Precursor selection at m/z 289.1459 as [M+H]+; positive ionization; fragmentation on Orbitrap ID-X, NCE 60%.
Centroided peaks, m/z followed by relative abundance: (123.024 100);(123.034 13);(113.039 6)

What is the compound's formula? C15H17FN4O. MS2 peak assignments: 123.024 C7H4FO+. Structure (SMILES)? Cn1ccnc1N1CCN(C(=O)c2ccc(F)cc2)CC1.
